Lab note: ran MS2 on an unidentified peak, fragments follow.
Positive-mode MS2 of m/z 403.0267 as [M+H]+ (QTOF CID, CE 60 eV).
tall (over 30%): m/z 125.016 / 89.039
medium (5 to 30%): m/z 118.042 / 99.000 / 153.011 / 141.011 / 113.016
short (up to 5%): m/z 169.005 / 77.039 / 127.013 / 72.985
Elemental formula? C17H11ClN4O4S. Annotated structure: N#Cc1cccc(-c2nnc(NS(=O)(=O)c3cc(Cl)cc4c3OCC4)o2)c1.
